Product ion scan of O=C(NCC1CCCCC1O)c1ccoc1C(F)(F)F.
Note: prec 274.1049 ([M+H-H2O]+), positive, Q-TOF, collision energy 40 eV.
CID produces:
High [>30%]: [95.086 [C7H11+],163.001 [C6H2F3O2+]]
Mid [5-30%]: [67.054 [C5H7+],93.070 [C7H9+],120.008 [C6H2NO2+],135.005 [C5H2F3O+],140.015 [C6H3FNO2+],160.021 [C6H4F2NO2+]]
